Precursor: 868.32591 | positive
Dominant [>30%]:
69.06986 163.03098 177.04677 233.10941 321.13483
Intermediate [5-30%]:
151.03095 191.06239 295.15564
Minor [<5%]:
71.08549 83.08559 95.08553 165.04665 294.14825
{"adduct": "[M+H]+", "formula": "C45H50ClN7O7S", "fragments": "233.10941 C15H18Cl+, 83.08559 C6H11+, 69.06986 C5H9+", "smiles": "Clc1ccc(C2=C(CN3CCN(c4ccc(C(=O)NS(=O)(=O)c5ccc(NCC6CCOCC6)c([N+](=O)[O-])c5)c(Oc5cnc6[nH]ccc6c5)c4)CC3)CCC(C)(C)C2)cc1", "name": "Venetoclax", "instrument": "Orbitrap ID-X", "collision_energy": "NCE 30"}
